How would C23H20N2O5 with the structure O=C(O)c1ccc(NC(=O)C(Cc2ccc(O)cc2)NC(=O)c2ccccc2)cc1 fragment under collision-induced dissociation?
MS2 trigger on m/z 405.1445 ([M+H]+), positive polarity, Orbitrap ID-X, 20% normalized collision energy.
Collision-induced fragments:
           #          m/z    INTENSITY   annotation
           1      240.102          100   C15H14NO2+
           2      105.033           26       C7H5O+
           3      268.097            9   C16H14NO3+
